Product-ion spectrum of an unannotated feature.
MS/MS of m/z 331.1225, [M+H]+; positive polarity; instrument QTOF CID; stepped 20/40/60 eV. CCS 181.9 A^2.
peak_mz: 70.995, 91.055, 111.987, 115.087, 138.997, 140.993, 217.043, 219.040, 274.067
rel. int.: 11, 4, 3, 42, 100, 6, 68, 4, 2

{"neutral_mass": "330.1150", "precursor_ion": "C16H19N4O2S+", "formula": "C16H18N4O2S", "smiles": "O=C(CNC(=O)Nc1nc(Cc2ccccc2)cs1)NC1CC1", "name": "2-{[(4-benzyl-1,3-thiazol-2-yl)carbamoyl]amino}-N-cyclopropylacetamide"}
